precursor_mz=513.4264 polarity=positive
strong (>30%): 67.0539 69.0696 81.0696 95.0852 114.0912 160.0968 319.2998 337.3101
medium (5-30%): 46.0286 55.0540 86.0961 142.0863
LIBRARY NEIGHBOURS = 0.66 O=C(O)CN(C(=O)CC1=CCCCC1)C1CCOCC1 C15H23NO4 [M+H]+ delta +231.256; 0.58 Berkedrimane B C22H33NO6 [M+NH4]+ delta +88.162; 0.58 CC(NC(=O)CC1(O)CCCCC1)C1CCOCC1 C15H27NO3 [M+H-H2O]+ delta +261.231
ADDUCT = [M+NH4]+
FORMULA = C29H53NO5
FRAGMENTS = 319.2998 C22H39O+; 160.0968 C7H14NO3+; 95.0852 C7H11+; 81.0696 C6H9+; 69.0696 C5H9+
NAME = orlistat
SMILES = CCCCCCCCCCCC(CC1OC(=O)C1CCCCCC)OC(=O)C(CC(C)C)NC=O
INSTRUMENT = Orbitrap ID-X
COLLISION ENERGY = NCE 15/20/60 merged
